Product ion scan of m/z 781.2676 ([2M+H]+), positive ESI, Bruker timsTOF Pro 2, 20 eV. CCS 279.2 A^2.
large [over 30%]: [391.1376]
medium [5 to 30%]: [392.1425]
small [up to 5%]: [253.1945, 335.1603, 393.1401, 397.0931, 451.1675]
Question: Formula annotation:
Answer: C19H17F3N4O2
